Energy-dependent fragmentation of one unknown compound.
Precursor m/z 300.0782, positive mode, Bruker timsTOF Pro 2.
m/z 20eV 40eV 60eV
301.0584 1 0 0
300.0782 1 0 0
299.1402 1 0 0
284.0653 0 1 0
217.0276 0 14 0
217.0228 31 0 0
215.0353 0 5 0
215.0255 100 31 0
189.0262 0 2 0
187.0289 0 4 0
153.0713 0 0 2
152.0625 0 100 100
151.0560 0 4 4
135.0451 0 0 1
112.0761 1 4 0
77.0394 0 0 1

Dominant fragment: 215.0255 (C13H8ClO+) at low energy, 152.0625 (C12H8+) at high energy.
- Adduct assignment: [M+H-NH3]+
- Exercise: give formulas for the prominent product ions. 215.0255 C13H8ClO+, 152.0625 C12H8+
- Composition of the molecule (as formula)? C17H17ClN2O2
- Connectivity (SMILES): NC(=O)CCCNC(=O)c1cc(-c2ccccc2)ccc1Cl
